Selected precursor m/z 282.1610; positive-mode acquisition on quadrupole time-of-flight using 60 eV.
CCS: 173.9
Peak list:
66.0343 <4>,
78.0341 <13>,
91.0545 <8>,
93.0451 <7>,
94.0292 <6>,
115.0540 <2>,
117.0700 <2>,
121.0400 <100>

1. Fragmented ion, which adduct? [M+H]+
2. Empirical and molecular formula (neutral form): C17H19N3O
3. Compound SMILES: O=C(Nc1cccnc1)N1CCC(Cc2ccccc2)C1
